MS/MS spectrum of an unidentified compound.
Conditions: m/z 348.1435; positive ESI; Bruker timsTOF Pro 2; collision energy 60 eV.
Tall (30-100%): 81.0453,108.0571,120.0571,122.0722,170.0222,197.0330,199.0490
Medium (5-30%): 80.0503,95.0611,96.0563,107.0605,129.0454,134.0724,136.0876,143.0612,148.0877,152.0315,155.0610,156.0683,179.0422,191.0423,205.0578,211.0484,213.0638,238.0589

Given [M+H]+, one obtains M = 348.1435 - 1.0073 = 347.1362 Da.
Candidates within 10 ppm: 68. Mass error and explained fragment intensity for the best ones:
C12H22FN7S2 0.0 ppm, 95%
C17H16F3N5 +1.3 ppm, 100%
C14H17N7O4 +5.8 ppm, 100%
Coverage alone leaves C17H16F3N5 and C14H17N7O4 tied. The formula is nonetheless C17H16F3N5 (+1.3 ppm, RDBE 11).
My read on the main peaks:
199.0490 C9H6F3N2+, loss of C8H11N3
197.0330 C9H4F3N2+, loss of C8H13N3
170.0222 C8H3F3N+, loss of C9H14N4
108.0571 C5H6N3+, loss of C12H11F3N2
81.0453 C4H5N2+, loss of C13H12F3N3
Here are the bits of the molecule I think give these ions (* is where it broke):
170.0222 *c1ccc(C#N)c(C(F)(F)F)c1
81.0453 *c1cccnn1
The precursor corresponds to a C17H16F3N5 species with structure N#Cc1ccc(N2CCCN(c3cccnn3)CC2)cc1C(F)(F)F.
